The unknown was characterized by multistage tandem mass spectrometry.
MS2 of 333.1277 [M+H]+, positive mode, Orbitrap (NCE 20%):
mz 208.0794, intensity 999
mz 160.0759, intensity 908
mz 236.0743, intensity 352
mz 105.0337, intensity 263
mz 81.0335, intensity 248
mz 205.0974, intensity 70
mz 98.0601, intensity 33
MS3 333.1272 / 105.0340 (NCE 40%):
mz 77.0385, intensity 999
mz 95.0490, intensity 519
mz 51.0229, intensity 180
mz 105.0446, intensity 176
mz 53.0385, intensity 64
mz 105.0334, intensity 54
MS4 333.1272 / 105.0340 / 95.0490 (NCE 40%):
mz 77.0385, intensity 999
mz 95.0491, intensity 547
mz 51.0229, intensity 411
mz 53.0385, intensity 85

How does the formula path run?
C17H21N2O3S+, minus C10H16N2O2S gives C7H5O+
Composition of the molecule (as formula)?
C17H20N2O3S
Predicted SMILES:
CSCCC(NC(=O)c1ccccc1)C(=O)NCc1ccco1
